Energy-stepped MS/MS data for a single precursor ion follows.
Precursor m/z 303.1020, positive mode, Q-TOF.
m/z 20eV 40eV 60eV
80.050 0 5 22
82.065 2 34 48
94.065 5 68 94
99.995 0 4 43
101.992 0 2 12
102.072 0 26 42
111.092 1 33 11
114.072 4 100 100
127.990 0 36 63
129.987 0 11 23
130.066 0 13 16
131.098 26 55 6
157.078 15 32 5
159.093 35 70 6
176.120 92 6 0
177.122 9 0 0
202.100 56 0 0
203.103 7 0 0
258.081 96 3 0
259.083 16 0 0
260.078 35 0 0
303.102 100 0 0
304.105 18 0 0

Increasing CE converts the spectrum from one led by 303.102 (C12H17ClFN4O2+) to one led by 114.072 (C6H9FN+).
{"adduct": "[M+H]+", "fragments": "258.081 C11H14ClFN3O+, 176.120 C7H15FN3O+, 131.098 C6H12FN2+, 130.066 C6H9FNO+, 127.990 C5H3ClNO+, 114.072 C6H9FN+, 111.092 C6H11N2+, 102.072 C5H9FN+", "formula": "C12H16ClFN4O2", "smiles": "NC(=O)CN1CC(F)CC1CNC(=O)c1cc(Cl)c[nH]1"}
